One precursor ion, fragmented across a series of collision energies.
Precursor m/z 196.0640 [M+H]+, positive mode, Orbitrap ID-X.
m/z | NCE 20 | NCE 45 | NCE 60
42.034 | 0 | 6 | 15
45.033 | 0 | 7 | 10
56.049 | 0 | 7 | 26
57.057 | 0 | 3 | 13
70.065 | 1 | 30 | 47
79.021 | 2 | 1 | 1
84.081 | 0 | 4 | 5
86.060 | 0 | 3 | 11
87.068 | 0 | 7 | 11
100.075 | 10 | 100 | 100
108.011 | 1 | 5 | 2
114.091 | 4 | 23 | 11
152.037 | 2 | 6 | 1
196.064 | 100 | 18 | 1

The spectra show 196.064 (C6H14NO4S+) as the strongest signal at low energy, with 100.075 (C5H10NO+) taking its place at high energy.
- Peak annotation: 114.091 C6H12NO+; 100.075 C5H10NO+; 87.068 C4H9NO+; 86.060 C4H8NO+; 70.065 C4H8N+; 57.057 C3H7N+; 56.049 C3H6N+; 45.033 C2H5O+
- What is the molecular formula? C6H13NO4S
- Classification: Oxazinanes / Morpholines
- Enter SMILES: O=S(=O)(O)CCN1CCOCC1
- So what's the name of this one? MES
